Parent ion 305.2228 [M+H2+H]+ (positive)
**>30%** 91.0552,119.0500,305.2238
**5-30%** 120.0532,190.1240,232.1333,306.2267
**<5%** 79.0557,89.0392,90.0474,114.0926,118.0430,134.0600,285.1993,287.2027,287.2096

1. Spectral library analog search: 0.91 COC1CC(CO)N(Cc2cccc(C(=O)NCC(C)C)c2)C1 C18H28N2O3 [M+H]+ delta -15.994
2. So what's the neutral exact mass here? 302.1994
3. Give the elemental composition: C18H26N2O2
4. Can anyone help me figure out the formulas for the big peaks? 190.1240 C12H16NO+; 119.0500 C8H7O+; 91.0552 C7H7+
5. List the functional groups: amide; alcohol; tertiary amine; benzene ring; pyrrolidine
6. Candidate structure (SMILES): C1C(O)C2(CC2)CN1Cc1cccc(C(=O)NCC(C)C)c1
7. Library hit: 3-({7-hydroxy-5-azaspiro[2.4]heptan-5-yl}methyl)-N-(2-methylpropyl)benzamide
8. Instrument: Bruker timsTOF Pro 2
9. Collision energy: 20/40/60 eV combined
10. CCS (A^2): 187.1
